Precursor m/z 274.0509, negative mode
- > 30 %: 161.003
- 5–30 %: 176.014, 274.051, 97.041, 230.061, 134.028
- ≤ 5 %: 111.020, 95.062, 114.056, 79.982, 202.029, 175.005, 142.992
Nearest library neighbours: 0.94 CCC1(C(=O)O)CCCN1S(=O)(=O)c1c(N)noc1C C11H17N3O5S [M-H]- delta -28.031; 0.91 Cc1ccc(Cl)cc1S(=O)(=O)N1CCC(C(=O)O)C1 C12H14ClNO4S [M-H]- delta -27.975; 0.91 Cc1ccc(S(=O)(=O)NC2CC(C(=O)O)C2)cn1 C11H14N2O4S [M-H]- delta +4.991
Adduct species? [M-H]-
Assigned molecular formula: C9H13N3O5S
Give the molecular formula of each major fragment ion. 230.061 C8H12N3O3S-; 176.014 C4H6N3O3S-; 161.003 C4H5N2O3S-; 134.028 C4H8NO2S-; 97.041 C4H5N2O-
Structural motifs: carboxylic acid; sulfonamide
Top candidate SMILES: Cc1onc(N)c1S(=O)(=O)NC1CC(C(=O)O)C1
Identify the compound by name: (1r,3r)-3-(3-amino-5-methyl-1,2-oxazole-4-sulfonamido)cyclobutane-1-carboxylic acid
MS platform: Bruker timsTOF Pro 2
Energy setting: 20 eV
CCS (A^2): 156.7
